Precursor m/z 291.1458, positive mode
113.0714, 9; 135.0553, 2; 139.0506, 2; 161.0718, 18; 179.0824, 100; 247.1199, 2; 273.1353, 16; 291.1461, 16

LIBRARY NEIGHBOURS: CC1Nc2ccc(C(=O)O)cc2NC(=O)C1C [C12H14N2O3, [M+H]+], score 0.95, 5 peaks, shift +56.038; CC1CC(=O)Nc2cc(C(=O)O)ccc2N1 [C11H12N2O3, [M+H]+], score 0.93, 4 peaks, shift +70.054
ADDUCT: [M+H]+
NEUTRAL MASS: 290.1379
CANDIDATE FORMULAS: C11H19FN4O4 (-1.8 ppm), C14H18N4O3 (+2.2 ppm), C12H20F2N4S (+2.9 ppm), C14H26O2S2 (+3.8 ppm); 18 CHNOPSFCl formulas within 10 ppm
FORMULA: C14H18N4O3
FRAGMENTS: 273.1353 C14H17N4O2+; 179.0824 C9H11N2O2+; 161.0718 C9H9N2O+; 113.0714 C5H9N2O+
NEUTRAL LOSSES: H2O (water) to 273.1353
SMILES: CC1Cc2c(C(=O)N(C)Cc3ccon3)n[nH]c2C(C)O1
INSTRUMENT: Bruker timsTOF Pro 2
COLLISION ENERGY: 20 eV
CCS: 167.1
